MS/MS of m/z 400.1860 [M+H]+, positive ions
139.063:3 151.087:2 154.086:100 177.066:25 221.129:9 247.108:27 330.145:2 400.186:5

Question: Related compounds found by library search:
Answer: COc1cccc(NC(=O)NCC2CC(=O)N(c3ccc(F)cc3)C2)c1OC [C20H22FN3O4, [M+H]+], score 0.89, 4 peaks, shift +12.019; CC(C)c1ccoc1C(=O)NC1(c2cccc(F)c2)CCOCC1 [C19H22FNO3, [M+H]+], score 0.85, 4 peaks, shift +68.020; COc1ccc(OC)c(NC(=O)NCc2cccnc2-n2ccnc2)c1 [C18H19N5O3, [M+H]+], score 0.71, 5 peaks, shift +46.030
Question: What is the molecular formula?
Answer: C21H25N3O5
Question: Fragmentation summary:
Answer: 247.108 C13H15N2O3+, 221.129 C12H17N2O2+, 177.066 C9H9N2O2+, 154.086 C8H12NO2+
Question: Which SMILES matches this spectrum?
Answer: COc1cccc(NC(=O)Nc2ccc3c(c2)N(C)C(=O)C(C)(C)CO3)c1OC
Question: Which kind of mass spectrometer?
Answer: Orbitrap ID-X
Question: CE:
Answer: NCE 20
